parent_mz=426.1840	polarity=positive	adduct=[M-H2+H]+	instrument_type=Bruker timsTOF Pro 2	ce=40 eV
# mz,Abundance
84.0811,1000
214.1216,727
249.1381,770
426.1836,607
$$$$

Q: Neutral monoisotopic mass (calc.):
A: 427.1930
Q: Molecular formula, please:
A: C23H29N3O3S
Q: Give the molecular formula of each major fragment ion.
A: 249.1381 C17H17N2+, 84.0811 C5H10N+
Q: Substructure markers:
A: 84.0811 = tetrahydropyridinium (piperidine type)
Q: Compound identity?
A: N-cyclopropyl-3-[4-(piperidine-1-sulfonyl)phenyl]-N-[(pyridin-3-yl)methyl]propanamide
Q: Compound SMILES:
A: O=C(CCc1ccc(S(=O)(=O)N2CCCCC2)cc1)N(Cc1cccnc1)C1CC1
